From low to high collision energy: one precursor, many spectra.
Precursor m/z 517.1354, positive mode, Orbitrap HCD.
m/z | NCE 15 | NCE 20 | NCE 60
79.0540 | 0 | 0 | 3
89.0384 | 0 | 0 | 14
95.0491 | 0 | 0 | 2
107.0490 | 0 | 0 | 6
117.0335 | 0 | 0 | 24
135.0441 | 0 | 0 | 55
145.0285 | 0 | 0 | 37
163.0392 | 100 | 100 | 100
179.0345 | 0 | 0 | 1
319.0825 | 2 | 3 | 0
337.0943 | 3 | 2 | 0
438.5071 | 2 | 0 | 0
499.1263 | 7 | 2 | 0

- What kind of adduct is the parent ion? [M+H]+
- Note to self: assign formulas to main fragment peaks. 163.0392 C9H7O3+, 145.0285 C9H5O2+, 135.0441 C8H7O2+, 117.0335 C8H5O+, 89.0384 C7H5+
- Candidate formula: C25H24O12
- Identify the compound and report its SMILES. c1(C=CC(=O)OC2CC(O)(C(=O)O)CC(O)C2OC(=O)C=Cc2ccc(O)c(O)c2)ccc(O)c(O)c1
